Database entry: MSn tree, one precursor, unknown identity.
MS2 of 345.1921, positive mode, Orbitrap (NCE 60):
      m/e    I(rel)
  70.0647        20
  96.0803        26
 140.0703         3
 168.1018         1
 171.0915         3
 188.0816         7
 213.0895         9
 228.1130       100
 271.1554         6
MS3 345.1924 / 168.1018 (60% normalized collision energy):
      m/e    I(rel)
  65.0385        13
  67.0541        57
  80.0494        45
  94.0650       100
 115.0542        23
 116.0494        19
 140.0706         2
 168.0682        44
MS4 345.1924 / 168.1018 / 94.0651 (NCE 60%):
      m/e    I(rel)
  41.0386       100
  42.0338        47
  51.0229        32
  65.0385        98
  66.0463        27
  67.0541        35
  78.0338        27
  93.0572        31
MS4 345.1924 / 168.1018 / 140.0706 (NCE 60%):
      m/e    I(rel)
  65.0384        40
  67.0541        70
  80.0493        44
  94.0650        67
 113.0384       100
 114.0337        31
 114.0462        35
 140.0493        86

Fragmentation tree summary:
C18H25N4O3+, minus C9H11N3O gives C9H14NO2+, minus C3H6O2 gives C6H8N+
C18H25N4O3+, minus C9H11N3O gives C9H14NO2+, minus C2H4 gives C7H10NO2+
How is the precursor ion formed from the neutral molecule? [M+H]+
Best-fit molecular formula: C18H24N4O3
Can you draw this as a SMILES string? CCOC(=O)CN1CCC(c2nn(C)c(=O)n2-c2ccccc2)CC1
